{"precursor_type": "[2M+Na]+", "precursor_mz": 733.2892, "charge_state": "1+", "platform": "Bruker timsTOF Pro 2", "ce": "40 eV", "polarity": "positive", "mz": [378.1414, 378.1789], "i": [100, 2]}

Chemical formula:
C17H20F3N3O2
